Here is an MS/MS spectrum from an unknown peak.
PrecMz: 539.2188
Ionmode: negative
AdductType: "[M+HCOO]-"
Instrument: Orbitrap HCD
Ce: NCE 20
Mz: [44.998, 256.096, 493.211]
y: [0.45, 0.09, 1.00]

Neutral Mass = 494.2206
Precursor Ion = C32H31N2O6-
Fragments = 493.211 C31H29N2O4-
Neutral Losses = CH2O2 (formic acid from the adduct) to 493.211
Formula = C31H30N2O4
Rdbe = 18
Groups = amide; alcohol; benzene ring; furan
Smiles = Cc1ccc(C(NC(=O)Cc2ccc3oc(C(O)c4c(C)noc4C)cc3c2)c2ccccc2)c(C)c1
